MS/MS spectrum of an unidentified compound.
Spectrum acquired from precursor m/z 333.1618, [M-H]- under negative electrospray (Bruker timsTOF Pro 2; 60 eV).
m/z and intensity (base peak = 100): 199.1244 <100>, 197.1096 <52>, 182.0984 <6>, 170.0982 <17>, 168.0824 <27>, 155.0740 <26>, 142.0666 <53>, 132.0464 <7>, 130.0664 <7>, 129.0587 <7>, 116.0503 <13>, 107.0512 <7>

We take [M-H]-, so the intact neutral weighs 333.1618 + 1.0073 = 334.1691 Da.
Accurate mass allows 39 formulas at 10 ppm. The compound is C21H22N2O2 (+2.8 ppm, 12 rings plus double bonds).
Explained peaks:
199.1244 C13H15N2-, loss of C8H6O2
197.1096 C13H13N2-, loss of C8H8O2
170.0982 C12H12N-, loss of C9H9NO2
168.0824 C12H10N-, loss of C9H11NO2
155.0740 C11H9N-, loss of C10H12NO2
142.0666 C10H8N-, loss of C11H13NO2
130.0664 C9H8N-, loss of C12H13NO2
129.0587 C9H7N-, loss of C12H14NO2
116.0503 C8H6N-, loss of C13H15NO2
Fragment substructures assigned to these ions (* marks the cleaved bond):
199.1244 *N1CCC(c2cc3ccccc3[nH]2)CC1
197.1096 *N1CCC(c2cc3ccccc3[nH]2)CC1
130.0664 *C(*)c1cc2ccccc2[nH]1
129.0587 *C(*)c1cc2ccccc2[nH]1
Verdict: Oc1cc(C)ccc1C(=O)N1CCC(c2cc3ccccc3[nH]2)CC1 (formula C21H22N2O2).
